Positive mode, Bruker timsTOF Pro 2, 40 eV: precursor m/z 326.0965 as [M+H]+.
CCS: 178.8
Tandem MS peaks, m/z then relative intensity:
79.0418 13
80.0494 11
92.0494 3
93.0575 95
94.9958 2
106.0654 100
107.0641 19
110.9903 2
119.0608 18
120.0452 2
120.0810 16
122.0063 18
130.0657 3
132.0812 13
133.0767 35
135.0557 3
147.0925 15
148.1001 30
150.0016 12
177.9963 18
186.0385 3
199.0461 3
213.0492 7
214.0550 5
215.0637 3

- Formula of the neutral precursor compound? C17H15N3O2S
- Candidate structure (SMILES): O=C(c1ncoc1-c1cccs1)N(Cc1ccncc1)C1CC1
